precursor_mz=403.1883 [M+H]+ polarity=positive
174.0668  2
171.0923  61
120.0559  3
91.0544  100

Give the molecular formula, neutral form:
C22H22N6O2
Number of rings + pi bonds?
15
Top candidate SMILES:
CN(Cc1cnn(Cc2ccccc2)c1)C(=O)CCc1nc(-c2ccccn2)no1
Record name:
N-[(1-benzyl-1H-pyrazol-4-yl)methyl]-N-methyl-3-[3-(pyridin-2-yl)-1,2,4-oxadiazol-5-yl]propanamide
Which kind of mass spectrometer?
Bruker timsTOF Pro 2
Which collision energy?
40 eV
Collision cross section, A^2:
183.2
